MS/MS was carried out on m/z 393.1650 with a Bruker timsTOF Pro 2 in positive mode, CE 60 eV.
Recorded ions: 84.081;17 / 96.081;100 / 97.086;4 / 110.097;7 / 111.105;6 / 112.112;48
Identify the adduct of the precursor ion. [M+H]+
Candidate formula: C20H25FN2O3S
Predicted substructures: methoxy, tertiary amine, aniline nitrogen, sulfonamide, benzene ring, piperidine, aryl fluoride
Give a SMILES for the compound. CCN1CCC(N(c2ccccc2)S(=O)(=O)c2ccc(OC)c(F)c2)CC1
What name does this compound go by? N-(1-ethylpiperidin-4-yl)-3-fluoro-4-methoxy-N-phenylbenzene-1-sulfonamide
